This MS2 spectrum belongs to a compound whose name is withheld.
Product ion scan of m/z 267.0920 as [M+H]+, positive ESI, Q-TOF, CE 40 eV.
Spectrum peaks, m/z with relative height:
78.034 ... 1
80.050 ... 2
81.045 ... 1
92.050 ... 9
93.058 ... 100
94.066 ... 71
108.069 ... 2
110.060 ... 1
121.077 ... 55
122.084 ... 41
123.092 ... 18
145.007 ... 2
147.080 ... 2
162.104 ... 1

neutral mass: 266.0837
precursor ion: C11H15N4O2S+
formula: C11H14N4O2S
smiles: O=S(=O)(c1cnc(C)[nH]1)N(C)c1cccc(C)n1
